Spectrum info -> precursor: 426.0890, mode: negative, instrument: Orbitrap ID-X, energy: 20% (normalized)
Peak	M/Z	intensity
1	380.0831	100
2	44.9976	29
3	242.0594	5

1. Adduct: [M+HCOO]-
2. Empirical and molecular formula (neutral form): C17H20ClN3O3S
3. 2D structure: CN1CCCn2cc(S(=O)(=O)NCCc3ccc(Cl)cc3)cc2C1=O
4. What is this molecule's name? N-[2-(4-CHLOROPHENYL)ETHYL]-2-METHYL-1-OXO-1H,2H,3H,4H,5H-PYRROLO[1,2-A][1,4]DIAZEPINE-8-SULFONAMIDE
